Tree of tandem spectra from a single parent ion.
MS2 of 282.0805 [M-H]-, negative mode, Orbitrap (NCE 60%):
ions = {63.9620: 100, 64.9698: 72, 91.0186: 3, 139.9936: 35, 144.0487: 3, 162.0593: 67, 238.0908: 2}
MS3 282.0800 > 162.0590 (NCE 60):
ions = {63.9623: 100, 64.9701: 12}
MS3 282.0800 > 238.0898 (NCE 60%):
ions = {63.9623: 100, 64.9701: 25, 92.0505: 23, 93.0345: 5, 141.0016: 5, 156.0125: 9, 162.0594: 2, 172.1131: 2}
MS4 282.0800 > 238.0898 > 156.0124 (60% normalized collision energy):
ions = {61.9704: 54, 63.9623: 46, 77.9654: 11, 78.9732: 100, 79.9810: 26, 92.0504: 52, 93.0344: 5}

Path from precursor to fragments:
C13H16NO4S- -(C7H4O2)-> C6H12NO2S-
C13H16NO4S- -(CO2)-> C12H16NO2S- -(C6H10)-> C6H6NO2S-
Question: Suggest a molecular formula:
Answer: C13H17NO4S
Question: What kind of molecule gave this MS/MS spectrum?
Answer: Benzenoids > Benzene and substituted derivatives > Benzenesulfonamides
Question: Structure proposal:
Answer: O=C(O)c1ccc(S(=O)(=O)NC2CCCCC2)cc1
Question: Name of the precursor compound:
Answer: 4-(cyclohexylsulfamoyl)benzoic acid
